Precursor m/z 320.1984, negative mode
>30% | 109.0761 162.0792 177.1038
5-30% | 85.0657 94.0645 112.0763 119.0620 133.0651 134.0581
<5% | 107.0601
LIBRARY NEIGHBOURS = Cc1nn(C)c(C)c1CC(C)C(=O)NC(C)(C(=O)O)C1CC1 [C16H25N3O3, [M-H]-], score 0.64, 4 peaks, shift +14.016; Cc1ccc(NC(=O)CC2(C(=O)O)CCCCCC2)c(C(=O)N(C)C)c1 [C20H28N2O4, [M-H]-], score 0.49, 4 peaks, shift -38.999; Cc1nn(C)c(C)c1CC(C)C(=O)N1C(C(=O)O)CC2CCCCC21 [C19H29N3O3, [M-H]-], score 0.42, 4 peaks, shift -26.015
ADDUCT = [M-H]-
NEUTRAL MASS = 321.2052
FORMULA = C17H27N3O3
RDBE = 6
SMILES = Cc1nn(C)c(C)c1CC(C)C(=O)N(CC(C)C(=O)O)C1CC1
INSTRUMENT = Bruker timsTOF Pro 2
COLLISION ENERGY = 60 eV
CCS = 186.7
